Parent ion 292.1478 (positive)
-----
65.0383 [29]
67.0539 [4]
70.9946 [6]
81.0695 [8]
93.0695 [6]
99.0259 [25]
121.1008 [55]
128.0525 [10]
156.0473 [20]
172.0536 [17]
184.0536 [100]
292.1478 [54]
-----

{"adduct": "[M+H]+", "formula": "C15H21N3OS", "fragments": "184.0536 C7H10N3OS+; 121.1008 C9H13+; 93.0695 C7H9+; 81.0695 C6H9+; 67.0539 C5H7+; 65.0383 C5H5+", "groups": "amide", "smiles": "O=C(c1csnn1)N(CCC1CC2CCC1C2)C1CC1", "instrument": "Orbitrap ID-X", "collision_energy": "NCE 15"}
